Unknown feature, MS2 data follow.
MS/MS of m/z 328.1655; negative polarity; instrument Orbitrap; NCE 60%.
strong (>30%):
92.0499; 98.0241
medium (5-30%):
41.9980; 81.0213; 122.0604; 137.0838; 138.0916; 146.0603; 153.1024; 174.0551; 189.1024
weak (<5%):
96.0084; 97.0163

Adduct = [M-H]-
Formula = C18H23N3O3
Rdbe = 9
Smiles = CC1(C)CC(=O)CC(=NNC(=O)CCC(=O)Nc2ccccc2)C1
